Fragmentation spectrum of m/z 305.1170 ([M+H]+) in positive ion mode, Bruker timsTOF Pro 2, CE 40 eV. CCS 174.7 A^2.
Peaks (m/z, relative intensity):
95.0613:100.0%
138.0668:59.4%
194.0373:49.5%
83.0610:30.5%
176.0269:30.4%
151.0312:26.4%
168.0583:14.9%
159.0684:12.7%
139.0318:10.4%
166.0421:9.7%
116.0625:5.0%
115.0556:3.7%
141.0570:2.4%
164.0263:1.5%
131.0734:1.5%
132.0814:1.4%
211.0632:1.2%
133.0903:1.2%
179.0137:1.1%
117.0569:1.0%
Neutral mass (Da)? 304.1091
Deduce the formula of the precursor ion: C15H18ClN4O+
List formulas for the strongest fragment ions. 194.0373 C10H9ClNO+, 176.0269 C10H7ClN+, 138.0668 C6H8N3O+, 95.0613 C5H7N2+, 83.0610 C4H7N2+
Write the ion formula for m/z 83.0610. C4H7N2+
To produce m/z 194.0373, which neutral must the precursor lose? C5H9N3
What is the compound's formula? C15H17ClN4O
What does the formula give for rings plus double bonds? 9
What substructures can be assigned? urea; benzene ring; pyrazole; aryl chloride
Assigned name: 6-chloro-N-[(3-methyl-1H-pyrazol-4-yl)methyl]-1,2,3,4-tetrahydroisoquinoline-2-carboxamide
Structure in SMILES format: Cc1n[nH]cc1CNC(=O)N1CCc2cc(Cl)ccc2C1
